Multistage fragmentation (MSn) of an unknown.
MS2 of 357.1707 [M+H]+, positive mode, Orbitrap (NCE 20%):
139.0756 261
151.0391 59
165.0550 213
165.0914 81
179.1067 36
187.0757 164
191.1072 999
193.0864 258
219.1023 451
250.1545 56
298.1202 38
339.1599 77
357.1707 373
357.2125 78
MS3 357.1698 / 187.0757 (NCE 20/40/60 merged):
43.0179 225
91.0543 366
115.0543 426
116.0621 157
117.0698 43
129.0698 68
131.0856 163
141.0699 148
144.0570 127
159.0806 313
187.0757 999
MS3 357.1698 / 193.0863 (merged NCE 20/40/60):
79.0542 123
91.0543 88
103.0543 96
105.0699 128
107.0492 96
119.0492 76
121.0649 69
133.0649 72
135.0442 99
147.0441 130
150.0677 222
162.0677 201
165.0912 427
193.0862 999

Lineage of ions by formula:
C21H25O5+, minus C9H14O3 gives C12H11O2+
C21H25O5+, minus C10H12O2 gives C11H13O3+
{"formula": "C21H24O5", "np_class": "Shikimates and Phenylpropanoids; Lignans", "name": "Carinatone", "smiles": "C=CCc1cc(OC)c(O)c(C(C)C(=O)c2ccc(OC)c(OC)c2)c1", "main_genus": "Virola"}
